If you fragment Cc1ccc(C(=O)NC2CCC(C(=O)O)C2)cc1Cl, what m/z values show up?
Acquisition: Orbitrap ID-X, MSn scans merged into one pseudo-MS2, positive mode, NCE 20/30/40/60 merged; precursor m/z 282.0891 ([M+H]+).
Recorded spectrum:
BEGIN PEAKS
44.0131  3 <CH2NO+>
63.0229  9 <C5H3+>
65.0385  3 <C5H5+>
67.0540  5 <C5H7+>
72.9839  4
89.0385  43 <C7H5+>
90.0463  17 <C7H6+>
91.0541  2 <C7H7+>
98.9995  26
112.0756  5 <C6H10NO+>
125.0151  70 <C7H6Cl+>
127.0308  3 <C7H8Cl+>
143.0257  10
153.0101  100 <C8H6ClO+>
153.0213  14
170.0367  7 <C8H9ClNO+>
236.0836  9 <C13H15ClNO+>
264.0784  3 <C14H15ClNO2+>
282.0893  5 <C14H17ClNO3+>
END PEAKS
